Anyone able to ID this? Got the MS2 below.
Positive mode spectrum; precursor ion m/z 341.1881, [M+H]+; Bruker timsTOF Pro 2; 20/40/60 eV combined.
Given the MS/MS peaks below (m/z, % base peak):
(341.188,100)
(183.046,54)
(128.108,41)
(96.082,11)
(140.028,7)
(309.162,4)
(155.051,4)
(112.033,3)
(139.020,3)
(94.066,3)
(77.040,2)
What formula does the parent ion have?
C17H26FN2O4+
Any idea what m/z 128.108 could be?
C7H14NO+
Product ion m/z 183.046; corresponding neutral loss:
C8H18N2O
What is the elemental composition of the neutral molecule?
C17H25FN2O4
Contained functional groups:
amide, methoxy, tertiary amine, benzene ring, pyrrolidine, aryl fluoride
Name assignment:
2-fluoro-4,5-dimethoxy-N-{[(2S,4S)-4-methoxy-1-methylpyrrolidin-2-yl]methyl}-N-methylbenzamide
Structure, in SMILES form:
COc1cc(F)c(C(=O)N(C)CC2CC(OC)CN2C)cc1OC
